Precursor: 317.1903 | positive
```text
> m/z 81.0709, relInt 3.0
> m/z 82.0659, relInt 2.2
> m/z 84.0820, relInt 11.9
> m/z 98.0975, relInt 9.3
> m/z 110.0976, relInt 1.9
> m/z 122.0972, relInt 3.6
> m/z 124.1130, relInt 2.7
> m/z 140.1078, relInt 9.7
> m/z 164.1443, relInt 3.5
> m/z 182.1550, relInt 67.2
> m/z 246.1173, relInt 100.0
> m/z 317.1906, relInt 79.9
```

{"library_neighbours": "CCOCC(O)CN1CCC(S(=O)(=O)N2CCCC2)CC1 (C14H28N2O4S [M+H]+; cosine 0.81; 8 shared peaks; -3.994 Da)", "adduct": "[M+H]+", "neutral_mass": "316.1821", "formula": "C15H28N2O3S", "precursor_ion": "C15H29N2O3S+", "fragments": "246.1173 C11H20NO3S+, 182.1550 C11H20NO+, 84.0820 C5H10N+", "smiles": "C=CCCC(O)CN1CCC(S(=O)(=O)N2CCCC2)CC1", "name": "1-[4-(pyrrolidine-1-sulfonyl)piperidin-1-yl]hex-5-en-2-ol", "instrument": "Bruker timsTOF Pro 2", "collision_energy": "20/40/60 eV combined", "ccs": "175.7"}
